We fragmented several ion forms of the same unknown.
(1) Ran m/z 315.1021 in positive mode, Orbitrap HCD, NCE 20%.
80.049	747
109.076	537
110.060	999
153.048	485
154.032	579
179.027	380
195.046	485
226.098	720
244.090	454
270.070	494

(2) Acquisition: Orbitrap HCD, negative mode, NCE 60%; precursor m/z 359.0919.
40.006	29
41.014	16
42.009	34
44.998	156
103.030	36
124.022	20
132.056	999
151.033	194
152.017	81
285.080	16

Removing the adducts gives 314.0948 from 315.1021 as [M+H]+, 314.0937 from 359.0919 as [M+HCOO]-.
Question: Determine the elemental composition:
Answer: C14H14N6OS
Question: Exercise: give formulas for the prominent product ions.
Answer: from the [M+H]+ precursor, 154.032 C7H8NOS+; 109.076 C6H9N2+; 80.049 C5H6N+
Question: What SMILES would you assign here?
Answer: Cc1sc(-n2cnnn2)c(C(=O)NCc2ccccn2)c1C
